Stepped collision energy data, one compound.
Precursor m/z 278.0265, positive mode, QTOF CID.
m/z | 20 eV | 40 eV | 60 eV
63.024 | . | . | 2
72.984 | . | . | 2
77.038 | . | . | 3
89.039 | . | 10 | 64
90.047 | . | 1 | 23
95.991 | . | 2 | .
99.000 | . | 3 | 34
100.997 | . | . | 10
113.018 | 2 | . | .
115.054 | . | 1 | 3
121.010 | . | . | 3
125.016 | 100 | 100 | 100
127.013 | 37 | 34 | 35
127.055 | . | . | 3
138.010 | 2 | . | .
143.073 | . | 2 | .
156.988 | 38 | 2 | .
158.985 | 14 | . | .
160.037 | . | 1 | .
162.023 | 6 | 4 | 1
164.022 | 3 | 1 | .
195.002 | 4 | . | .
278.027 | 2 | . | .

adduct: [M+H]+
fragments: 156.988 C7H6ClS+; 125.016 C7H6Cl+; 90.047 C7H6+; 89.039 C7H5+
formula: C11H8ClN5S
smiles: Clc1ccc(CSc2ccc3nnnn3n2)cc1
